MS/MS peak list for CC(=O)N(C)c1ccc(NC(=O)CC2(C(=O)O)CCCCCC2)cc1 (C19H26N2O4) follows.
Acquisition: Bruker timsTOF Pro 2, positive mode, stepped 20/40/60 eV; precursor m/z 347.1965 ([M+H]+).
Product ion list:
LARGE | 347.197,301.191,165.103,121.077
MEDIUM | 329.186,207.113,191.082,163.088,123.092,108.069,95.086,69.070
SMALL | 259.180,149.072,119.086,109.102,94.066,93.070,91.055,67.055
Ion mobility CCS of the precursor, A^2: 196.2
